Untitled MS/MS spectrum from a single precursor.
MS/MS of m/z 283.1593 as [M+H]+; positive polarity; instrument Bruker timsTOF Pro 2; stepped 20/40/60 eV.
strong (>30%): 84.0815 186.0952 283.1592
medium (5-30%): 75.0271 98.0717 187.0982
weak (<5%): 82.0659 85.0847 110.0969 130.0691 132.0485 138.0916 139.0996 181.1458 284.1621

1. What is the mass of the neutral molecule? 282.1514
2. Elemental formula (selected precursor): C13H23N4OS+
3. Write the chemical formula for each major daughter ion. 186.0952 C9H16NOS+, 84.0815 C5H10N+, 75.0271 C3H7S+
4. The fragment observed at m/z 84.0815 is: C5H10N+
5. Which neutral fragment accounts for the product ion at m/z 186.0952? C4H7N3
6. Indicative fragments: 84.0815 = tetrahydropyridinium (piperidine type)
7. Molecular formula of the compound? C13H22N4OS
8. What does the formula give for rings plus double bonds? 5
9. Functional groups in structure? amide; thioether; piperidine
10. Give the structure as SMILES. CSC(C)C(=O)N1CCCC(n2nc(C)nc2C)C1
11. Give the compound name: 1-[3-(3,5-dimethyl-1H-1,2,4-triazol-1-yl)piperidin-1-yl]-2-(methylsulfanyl)propan-1-one
